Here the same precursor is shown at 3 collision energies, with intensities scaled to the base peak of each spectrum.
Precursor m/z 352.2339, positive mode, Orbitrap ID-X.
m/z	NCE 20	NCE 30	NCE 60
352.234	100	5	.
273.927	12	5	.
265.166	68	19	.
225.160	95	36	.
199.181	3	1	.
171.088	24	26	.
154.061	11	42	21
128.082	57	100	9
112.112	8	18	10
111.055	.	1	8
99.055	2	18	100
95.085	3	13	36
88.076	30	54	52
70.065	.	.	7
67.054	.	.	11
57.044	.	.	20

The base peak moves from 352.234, C17H30N5O3+, at the lowest energy to 99.055, C4H7N2O+, at the highest.
{"adduct": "[M+H]+", "formula": "C17H29N5O3", "smiles": "C1CCCC(CNC(=O)NCCc2nc(C)no2)(N2CCOCC2)C1"}
